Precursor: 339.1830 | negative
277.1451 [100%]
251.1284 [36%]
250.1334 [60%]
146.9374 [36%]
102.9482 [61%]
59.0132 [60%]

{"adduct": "[M-H]-", "formula": "C19H24N4O2", "rdbe": "10", "smiles": "CCc1nn2c(NCCOCCO)cc(C)nc2c1-c1ccccc1", "instrument": "Orbitrap ID-X", "collision_energy": "45% (normalized)"}
